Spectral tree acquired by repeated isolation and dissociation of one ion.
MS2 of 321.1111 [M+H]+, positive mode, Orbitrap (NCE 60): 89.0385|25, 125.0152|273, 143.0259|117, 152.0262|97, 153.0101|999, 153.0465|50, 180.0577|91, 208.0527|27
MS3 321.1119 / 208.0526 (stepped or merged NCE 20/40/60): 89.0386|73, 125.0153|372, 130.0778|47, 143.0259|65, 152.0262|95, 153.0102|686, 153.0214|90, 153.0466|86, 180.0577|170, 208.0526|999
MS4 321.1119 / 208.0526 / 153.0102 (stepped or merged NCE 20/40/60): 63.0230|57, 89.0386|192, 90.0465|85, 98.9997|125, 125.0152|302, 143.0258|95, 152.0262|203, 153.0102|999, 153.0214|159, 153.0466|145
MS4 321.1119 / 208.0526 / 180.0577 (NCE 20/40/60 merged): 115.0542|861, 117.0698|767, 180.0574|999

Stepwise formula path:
C15H18ClN4O2+, minus C4H7N3O gives C11H11ClNO+, minus C3H5N gives C8H6ClO+
C15H18ClN4O2+, minus C4H7N3O gives C11H11ClNO+, minus CO gives C10H11ClN+
Empirical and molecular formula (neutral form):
C15H17ClN4O2
Structure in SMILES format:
Cc1cc(C(=O)NC(C)(Cn2cccn2)C(N)=O)ccc1Cl
